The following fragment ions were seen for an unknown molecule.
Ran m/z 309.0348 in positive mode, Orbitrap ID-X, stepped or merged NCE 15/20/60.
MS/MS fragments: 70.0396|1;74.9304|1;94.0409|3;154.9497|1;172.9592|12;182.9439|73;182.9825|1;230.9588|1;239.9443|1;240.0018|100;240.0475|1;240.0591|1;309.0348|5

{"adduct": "[M+H]+", "formula": "C12H13BrN4O", "smiles": "CC(CNC(=O)c1cccc(Br)c1)n1cncn1"}
